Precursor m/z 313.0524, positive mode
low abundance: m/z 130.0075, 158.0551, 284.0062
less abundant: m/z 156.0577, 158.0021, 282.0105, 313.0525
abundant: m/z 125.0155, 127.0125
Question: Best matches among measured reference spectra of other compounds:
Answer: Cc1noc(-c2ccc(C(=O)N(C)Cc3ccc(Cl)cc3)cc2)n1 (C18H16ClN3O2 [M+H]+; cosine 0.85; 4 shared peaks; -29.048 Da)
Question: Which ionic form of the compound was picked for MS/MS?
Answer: [M+H]+
Question: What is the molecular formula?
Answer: C12H13ClN4O2S
Question: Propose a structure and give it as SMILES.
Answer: CN(Cc1ccc(Cl)cc1)C(=O)CSc1n[nH]c(=O)[nH]1
Question: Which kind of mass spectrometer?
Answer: Bruker timsTOF Pro 2
Question: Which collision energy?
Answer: 20 eV
Question: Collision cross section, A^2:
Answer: 172.9
